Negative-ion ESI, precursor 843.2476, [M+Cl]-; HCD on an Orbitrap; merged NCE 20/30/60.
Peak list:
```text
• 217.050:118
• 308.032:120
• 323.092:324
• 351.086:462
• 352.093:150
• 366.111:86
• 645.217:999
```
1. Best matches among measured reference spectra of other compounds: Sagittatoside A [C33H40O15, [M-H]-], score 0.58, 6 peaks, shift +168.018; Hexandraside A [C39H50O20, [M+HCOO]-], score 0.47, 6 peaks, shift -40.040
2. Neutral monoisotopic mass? 808.2790
3. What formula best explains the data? C38H48O19
4. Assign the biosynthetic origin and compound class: Shikimates and Phenylpropanoids > Flavonoids
5. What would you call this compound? Epimedin B
6. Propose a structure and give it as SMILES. COc1ccc(-c2oc3c(CC=C(C)C)c(OC4OC(CO)C(O)C(O)C4O)cc(O)c3c(=O)c2OC2OC(C)C(O)C(O)C2OC2OCC(O)C(O)C2O)cc1
